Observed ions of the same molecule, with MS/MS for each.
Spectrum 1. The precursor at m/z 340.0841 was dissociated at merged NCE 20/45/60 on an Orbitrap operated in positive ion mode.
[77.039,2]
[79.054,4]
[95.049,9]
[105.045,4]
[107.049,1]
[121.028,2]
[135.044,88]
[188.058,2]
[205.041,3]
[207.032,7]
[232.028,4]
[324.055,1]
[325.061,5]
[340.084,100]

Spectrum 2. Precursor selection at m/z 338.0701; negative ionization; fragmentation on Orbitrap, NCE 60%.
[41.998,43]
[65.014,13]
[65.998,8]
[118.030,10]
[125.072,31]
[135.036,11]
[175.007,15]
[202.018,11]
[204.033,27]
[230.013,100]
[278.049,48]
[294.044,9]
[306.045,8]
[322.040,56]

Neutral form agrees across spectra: 339.0768 from 340.0841 as [M+H]+; 339.0774 from 338.0701 as [M-H]-.
Q: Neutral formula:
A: C18H14ClN3O2
Q: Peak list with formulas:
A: from the [M+H]+ precursor, 325.061 C17H12ClN3O2+, 232.028 C11H7ClN3O+, 135.044 C8H7O2+, 95.049 C6H7O+, 79.054 C6H7+
Q: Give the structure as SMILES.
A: COc1ccccc1C(=O)Nc1cnc(-c2ccc(Cl)cc2)nc1
Q: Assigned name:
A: N-[2-(4-chlorophenyl)pyrimidin-5-yl]-2-methoxybenzamide
